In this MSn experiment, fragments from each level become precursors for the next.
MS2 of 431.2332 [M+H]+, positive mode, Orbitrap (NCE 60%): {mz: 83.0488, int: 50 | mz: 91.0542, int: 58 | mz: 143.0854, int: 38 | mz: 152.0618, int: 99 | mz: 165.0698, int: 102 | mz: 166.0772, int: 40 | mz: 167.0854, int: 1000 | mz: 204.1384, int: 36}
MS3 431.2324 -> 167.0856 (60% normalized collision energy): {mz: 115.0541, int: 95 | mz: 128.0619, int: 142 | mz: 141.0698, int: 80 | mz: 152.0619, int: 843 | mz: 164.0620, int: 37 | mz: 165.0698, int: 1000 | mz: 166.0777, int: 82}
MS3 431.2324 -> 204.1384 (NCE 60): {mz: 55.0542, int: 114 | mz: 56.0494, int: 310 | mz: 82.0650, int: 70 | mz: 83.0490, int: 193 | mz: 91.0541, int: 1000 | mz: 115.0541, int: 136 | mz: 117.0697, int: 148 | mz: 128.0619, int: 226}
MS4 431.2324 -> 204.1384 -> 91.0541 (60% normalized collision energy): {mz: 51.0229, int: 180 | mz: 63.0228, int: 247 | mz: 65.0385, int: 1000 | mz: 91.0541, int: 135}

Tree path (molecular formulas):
C27H31N2O3+ -(C14H20N2O3)-> C13H11+
C27H31N2O3+ -(C14H13NO2)-> C13H18NO+ -(C6H11NO)-> C7H7+
1. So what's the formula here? C27H30N2O3
2. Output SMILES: O=C(NCC(O)(c1ccccc1)C1CCOCC1)NC(c1ccccc1)c1ccccc1
